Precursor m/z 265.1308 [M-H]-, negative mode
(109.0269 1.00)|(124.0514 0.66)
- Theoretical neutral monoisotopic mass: 266.1379
- Candidate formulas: C12H18N4O3 (+0.7 ppm), C7H19ClN8O (+3.9 ppm), C11H22O7 (+5.7 ppm), C12H18F4N2 (-9.5 ppm); 12 CHNOPSFCl formulas within 10 ppm
- What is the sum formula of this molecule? C12H18N4O3
- Which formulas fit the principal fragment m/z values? 124.0514 C5H6N3O-
- Structure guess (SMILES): COc1cc(NC(=O)NCC2(C)CCOC2)ncn1
- Compound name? 1-(6-methoxypyrimidin-4-yl)-3-[(3-methyloxolan-3-yl)methyl]urea
- MS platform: Bruker timsTOF Pro 2
- Which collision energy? stepped 20/40/60 eV
- Collision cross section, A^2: 178.5
